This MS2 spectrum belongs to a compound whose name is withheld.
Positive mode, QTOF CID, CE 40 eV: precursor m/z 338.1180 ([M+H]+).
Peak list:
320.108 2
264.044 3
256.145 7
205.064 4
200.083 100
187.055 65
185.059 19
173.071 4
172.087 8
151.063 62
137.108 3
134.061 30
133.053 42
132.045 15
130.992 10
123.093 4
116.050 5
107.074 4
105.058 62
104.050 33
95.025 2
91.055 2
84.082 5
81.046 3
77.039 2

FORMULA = C15H19N3O4S
GROUPS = carboxylic acid; aniline nitrogen; sulfonamide; benzene ring; imidazole
SMILES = S(=O)(=O)(c1cn(CC(C)C)cn1)N(C)c1ccccc1C(=O)O
NAME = 2-[N-methyl-1-(2-methylpropyl)-1H-imidazole-4-sulfonamido]benzoic acid
